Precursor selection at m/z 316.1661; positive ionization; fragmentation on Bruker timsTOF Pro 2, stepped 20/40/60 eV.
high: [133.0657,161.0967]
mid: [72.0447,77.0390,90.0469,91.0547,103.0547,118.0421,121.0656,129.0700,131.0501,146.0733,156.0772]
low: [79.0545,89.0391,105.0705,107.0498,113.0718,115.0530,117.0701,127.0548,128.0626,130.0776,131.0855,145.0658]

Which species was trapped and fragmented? [M+H]+
Calculate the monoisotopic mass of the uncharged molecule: 315.1583
Peak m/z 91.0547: C7H7+
How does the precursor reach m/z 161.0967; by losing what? C6H9N3O2
Notable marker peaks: 77.0390 = phenyl
Which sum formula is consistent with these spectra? C17H21N3O3
Which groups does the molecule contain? methoxy, urea, benzene ring
Output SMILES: COc1cccc(C2(NC(=O)Nc3c(C)noc3C)CCC2)c1
